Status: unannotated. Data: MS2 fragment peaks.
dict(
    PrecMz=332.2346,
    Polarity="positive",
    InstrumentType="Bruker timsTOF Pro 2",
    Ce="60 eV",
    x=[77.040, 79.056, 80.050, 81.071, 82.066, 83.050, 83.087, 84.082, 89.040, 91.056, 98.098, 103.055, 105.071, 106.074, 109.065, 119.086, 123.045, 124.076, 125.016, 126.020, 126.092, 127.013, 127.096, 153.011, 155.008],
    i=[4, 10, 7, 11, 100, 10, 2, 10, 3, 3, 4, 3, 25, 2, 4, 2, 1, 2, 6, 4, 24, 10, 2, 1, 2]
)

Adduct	[M+H]+
Formula	C19H29N3O2
Smiles	Cc1ccc(C(C)(C)CNC(=O)N2CCC(CC(N)=O)CC2)cc1
